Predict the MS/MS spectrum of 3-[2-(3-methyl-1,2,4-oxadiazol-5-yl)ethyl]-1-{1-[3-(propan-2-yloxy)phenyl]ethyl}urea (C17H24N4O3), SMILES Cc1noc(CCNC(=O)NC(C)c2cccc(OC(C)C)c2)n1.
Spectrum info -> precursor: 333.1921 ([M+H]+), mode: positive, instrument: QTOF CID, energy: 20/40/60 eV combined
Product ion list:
large: 121.0656; 163.1125 | medium: 77.0399; 91.0554; 93.0709; 99.0563; 103.0551; 128.0826; 154.0618; 171.0882 | small: 111.0560
